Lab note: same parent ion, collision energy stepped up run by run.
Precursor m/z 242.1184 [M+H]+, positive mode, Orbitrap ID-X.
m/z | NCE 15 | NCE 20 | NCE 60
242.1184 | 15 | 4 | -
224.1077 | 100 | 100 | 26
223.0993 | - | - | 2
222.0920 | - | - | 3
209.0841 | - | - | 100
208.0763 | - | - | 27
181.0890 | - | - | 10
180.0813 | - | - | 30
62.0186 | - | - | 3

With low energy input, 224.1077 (C15H14NO+) is the prominent product ion; with high energy input, 209.0841 (C14H11NO+) is.
Question: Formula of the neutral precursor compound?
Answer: C15H15NO2
Question: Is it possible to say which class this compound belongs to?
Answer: Benzenoids > Benzene and substituted derivatives > Benzoic acids and derivatives
Question: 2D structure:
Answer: Cc1cccc(Nc2ccccc2C(=O)O)c1C
Question: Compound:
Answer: mefenamic acid
